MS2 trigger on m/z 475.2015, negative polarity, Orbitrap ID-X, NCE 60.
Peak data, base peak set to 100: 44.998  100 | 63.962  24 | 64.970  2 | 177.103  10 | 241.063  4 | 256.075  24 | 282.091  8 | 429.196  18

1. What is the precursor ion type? [M+HCOO]-
2. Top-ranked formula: C22H30N4O3S
3. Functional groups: lactam; tertiary amine; sulfonamide; benzene ring; piperidine
4. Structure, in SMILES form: CCN1CCCn2cc(S(=O)(=O)NC3CCN(Cc4ccccc4)CC3)cc2C1=O
5. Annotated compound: N-(1-BENZYLPIPERIDIN-4-YL)-2-ETHYL-1-OXO-1H,2H,3H,4H,5H-PYRROLO[1,2-A][1,4]DIAZEPINE-8-SULFONAMIDE
